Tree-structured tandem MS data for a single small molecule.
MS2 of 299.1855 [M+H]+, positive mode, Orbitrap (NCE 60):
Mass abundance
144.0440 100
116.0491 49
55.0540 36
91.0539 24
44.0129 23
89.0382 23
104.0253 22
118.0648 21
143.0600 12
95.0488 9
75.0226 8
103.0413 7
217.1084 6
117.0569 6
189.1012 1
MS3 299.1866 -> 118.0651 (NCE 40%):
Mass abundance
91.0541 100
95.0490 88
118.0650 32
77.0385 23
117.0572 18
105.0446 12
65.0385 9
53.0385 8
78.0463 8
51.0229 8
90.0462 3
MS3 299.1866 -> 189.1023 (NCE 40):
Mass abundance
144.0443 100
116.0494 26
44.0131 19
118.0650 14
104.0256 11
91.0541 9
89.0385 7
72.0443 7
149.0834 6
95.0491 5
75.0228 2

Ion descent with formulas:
C17H23N4O+ -(C9H15N3O)-> C8H8N+
{"formula": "C17H22N4O", "smiles": "CCN(C(=O)c1ccc(-n2ccnn2)cc1)C1CCCCC1"}
